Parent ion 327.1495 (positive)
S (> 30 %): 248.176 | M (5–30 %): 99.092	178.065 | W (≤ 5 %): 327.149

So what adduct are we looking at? [M+H]+. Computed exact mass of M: 326.1413. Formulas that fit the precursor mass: C14H22N4O3S (+2.9 ppm), C12H19FN8S (-4.7 ppm), C21H23ClO (-4.7 ppm), C12H24FN2O5P (+4.7 ppm); 42 CHNOPSFCl formulas within 10 ppm. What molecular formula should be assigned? C14H22N4O3S. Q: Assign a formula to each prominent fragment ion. 248.176 C14H22N3O+; 99.092 C5H11N2+. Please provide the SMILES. Cc1cc(C)cc(NC(=O)CN2CCN(S(N)(=O)=O)CC2)c1. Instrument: Bruker timsTOF Pro 2. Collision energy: 20 eV. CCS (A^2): 182.4.
